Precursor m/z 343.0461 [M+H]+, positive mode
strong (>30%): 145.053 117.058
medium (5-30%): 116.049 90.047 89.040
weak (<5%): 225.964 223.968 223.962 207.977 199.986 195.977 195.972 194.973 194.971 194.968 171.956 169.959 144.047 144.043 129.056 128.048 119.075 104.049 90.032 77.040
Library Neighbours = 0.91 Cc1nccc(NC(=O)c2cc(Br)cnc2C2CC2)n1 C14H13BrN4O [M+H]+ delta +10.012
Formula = C14H16BrFN2O2
Fragments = 145.053 C6H8FNO2+, 117.058 C8H7N+, 89.040 C4H6FO+
Smiles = O=C(c1cc(Br)cnc1C1CC1)N1CCC(F)(CO)C1
Instrument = Bruker timsTOF Pro 2
Collision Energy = 60 eV
Ccs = 170.3
